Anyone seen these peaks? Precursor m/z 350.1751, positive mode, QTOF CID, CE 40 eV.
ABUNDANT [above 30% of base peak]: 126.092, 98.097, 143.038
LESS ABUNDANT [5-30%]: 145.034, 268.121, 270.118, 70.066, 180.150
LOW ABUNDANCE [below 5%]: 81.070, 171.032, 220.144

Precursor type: [M+H]+
Give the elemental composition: C17H24ClN5O
Give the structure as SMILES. Cc1cnn(CC2CCCCN2C(=O)Cn2nc(C)c(Cl)c2C)c1
